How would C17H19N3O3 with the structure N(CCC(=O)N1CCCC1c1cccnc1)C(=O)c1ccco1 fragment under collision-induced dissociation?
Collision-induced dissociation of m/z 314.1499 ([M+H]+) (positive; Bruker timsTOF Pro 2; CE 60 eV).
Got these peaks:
strong (>30%): 95.0133 [C5H3O2+]
medium (5-30%): 117.0578 [C8H7N+] 130.0657 [C9H8N+] 132.0814 [C9H10N+] 80.0503 [C5H6N+] 112.0398 [C5H6NO2+] 115.0547 [C9H7+]
weak (<5%): 106.0660 [C7H8N+] 120.0812 [C8H10N+]
CCS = 168.0
